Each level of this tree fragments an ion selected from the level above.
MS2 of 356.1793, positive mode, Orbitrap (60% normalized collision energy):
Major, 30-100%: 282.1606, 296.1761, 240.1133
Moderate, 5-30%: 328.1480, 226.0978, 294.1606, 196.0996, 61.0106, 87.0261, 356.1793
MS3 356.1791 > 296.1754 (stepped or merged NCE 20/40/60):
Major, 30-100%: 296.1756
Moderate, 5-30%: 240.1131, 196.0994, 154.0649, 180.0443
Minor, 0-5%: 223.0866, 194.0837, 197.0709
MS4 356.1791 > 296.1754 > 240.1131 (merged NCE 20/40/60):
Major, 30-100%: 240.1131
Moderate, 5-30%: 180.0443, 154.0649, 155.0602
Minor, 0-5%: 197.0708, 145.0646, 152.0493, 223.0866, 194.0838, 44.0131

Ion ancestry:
C20H26N3OS+ -(C2H4S)-> C18H22N3O+ -(C4H8)-> C14H14N3O+
1. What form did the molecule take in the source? [M+H]+
2. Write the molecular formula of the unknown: C20H25N3OS
3. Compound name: N-(BUTAN-2-YL)-4-[6-(THIOMORPHOLIN-4-YL)PYRIDIN-3-YL]BENZAMIDE
4. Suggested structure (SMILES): c1cc(C(=O)NC(C)CC)ccc1-c1ccc(N2CCSCC2)nc1
